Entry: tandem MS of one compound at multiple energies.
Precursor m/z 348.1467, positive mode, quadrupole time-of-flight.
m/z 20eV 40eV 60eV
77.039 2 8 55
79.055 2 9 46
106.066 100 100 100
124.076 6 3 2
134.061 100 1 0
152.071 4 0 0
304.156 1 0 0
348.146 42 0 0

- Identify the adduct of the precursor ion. [M+H]+
- So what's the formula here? C19H17N5O2
- Give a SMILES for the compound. Cc1cnc(-c2nc(-c3cccc(-n4c(C)c[nH]c4=O)c3)no2)c(C)c1
